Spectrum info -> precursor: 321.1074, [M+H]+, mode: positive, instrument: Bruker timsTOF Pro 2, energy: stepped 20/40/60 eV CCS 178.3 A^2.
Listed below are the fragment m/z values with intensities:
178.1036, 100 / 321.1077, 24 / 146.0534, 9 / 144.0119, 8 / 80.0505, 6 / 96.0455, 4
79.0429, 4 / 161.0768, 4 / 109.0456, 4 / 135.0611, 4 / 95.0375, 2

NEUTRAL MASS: 320.0995
FRAGMENTS: 178.1036 C11H13FN+; 146.0534 C10H7F+; 144.0119 C5H6NO2S+
DIAGNOSTIC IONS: 109.0456 = fluorobenzyl
FORMULA: C16H17FN2O2S
SMILES: CC1CC(c2ccc(F)cc2)CN1S(=O)(=O)c1cccnc1
